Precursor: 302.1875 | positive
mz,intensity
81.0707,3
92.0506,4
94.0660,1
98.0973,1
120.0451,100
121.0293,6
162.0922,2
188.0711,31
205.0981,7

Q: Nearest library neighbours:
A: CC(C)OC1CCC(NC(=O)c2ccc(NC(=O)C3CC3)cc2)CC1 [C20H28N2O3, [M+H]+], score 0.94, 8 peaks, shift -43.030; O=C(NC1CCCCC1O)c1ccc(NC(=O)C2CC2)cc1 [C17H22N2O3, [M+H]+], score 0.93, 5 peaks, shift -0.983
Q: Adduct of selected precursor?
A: [M+H]+
Q: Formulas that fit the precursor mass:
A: C15H28NO3P (-1.5 ppm), C16H28ClNO2 (-2.1 ppm), C17H23N3O2 (+4.0 ppm), C12H23F4N3O (+8.3 ppm), C22H23N (-9.4 ppm); 17 CHNOPSFCl formulas within 10 ppm
Q: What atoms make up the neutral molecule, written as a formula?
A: C17H23N3O2
Q: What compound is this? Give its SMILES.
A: NC1CCCCC1NC(=O)c1ccc(NC(=O)C2CC2)cc1
Q: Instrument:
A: Bruker timsTOF Pro 2
Q: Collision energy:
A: 40 eV
Q: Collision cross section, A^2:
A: 183.9
